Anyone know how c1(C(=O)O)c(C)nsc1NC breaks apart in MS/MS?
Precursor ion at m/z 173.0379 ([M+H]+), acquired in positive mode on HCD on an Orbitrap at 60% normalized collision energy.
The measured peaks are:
above 30% of base peak: 42.034	44.979	74.006
5-30%: 82.028	84.974	86.006 [C3H4NS+]	114.001 [C4H4NOS+]	155.027 [C6H7N2OS+]
